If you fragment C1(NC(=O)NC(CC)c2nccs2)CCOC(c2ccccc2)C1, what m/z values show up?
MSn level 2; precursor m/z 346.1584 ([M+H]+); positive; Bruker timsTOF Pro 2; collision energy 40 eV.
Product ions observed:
169.043 ... 26 <C7H9N2OS+>, 143.086 ... 39 <C11H11+>, 143.064 ... 35 <C6H11N2S+>, 128.062 ... 42 <C10H8+>, 126.038 ... 1000 <C6H8NS+>, 117.070 ... 113 <C9H9+>, 98.006 ... 66 <C4H4NS+>, 86.006 ... 72 <C3H4NS+>
Ion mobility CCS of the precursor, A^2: 187.0
